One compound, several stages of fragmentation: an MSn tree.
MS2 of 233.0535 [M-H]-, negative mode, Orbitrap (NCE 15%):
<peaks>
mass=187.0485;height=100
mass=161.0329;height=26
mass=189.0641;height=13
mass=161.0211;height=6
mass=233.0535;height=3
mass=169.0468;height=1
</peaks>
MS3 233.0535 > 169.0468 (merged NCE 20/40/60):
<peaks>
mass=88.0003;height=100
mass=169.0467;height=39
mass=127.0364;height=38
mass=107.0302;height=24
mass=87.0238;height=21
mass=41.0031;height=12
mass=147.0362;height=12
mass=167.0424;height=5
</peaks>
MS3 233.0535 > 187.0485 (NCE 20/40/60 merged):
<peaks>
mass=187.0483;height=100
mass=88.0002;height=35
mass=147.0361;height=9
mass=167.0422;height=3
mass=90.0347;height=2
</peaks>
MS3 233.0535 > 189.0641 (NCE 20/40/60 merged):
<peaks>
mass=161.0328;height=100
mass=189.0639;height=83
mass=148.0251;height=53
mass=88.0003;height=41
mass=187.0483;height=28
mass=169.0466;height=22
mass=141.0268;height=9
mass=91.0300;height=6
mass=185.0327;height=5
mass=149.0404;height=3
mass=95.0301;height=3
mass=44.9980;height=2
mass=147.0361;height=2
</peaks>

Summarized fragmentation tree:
C9H8F3N2O2- -(CH2O2)-> C8H6F3N2-
C9H8F3N2O2- -(CO2)-> C8H8F3N2-
1. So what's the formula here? C9H9F3N2O2
2. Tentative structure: O=C(O)C1CCCn2cc(C(F)(F)F)nc21
